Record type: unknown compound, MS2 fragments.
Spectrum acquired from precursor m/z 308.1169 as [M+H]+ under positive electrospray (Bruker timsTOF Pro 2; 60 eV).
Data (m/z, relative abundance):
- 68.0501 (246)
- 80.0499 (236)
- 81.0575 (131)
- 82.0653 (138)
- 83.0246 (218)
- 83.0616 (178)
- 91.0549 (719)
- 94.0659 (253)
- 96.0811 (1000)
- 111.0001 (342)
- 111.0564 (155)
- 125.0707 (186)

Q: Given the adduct [M+H]+, what is the neutral mass? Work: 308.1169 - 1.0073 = 307.1096 Da.
Elemental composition C15H18ClN3O2 (+2.8 ppm, RDBE 8), picked from 41 formulas within 10 ppm.
Consistent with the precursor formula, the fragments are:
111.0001 C6H4Cl+, loss of C9H15N3O2
96.0811 C6H10N+, loss of C9H9ClN2O2
94.0659 C6H8N+, loss of C9H11ClN2O2
91.0549 C7H7+, loss of C8H12ClN3O2
68.0501 C4H6N+, loss of C11H13ClN2O2
Matched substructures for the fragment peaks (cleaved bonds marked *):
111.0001 *c1ccccc1Cl
96.0811 *CCN1CCC(*)C1
94.0659 *CCN1CCC(*)C1
68.0501 *C1CCN(*)C1
Note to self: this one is Cc1noc(C2CCN(CCOc3ccccc3Cl)C2)n1, C15H18ClN3O2.
